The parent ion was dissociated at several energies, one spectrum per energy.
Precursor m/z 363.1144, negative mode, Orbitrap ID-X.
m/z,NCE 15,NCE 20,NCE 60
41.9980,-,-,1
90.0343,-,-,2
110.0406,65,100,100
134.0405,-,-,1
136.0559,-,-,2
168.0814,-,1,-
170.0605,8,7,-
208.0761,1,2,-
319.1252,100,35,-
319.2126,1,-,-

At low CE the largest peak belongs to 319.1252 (C20H16FN2O-); by high CE, 110.0406 (C6H5FN-) is largest.
{"adduct": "[M-H]-", "fragments": "319.1252 C20H16FN2O-; 110.0406 C6H5FN-", "formula": "C21H17FN2O3", "smiles": "O=C(NCC1CN(c2ccc(F)cc2)C(=O)O1)c1cccc2ccccc12"}
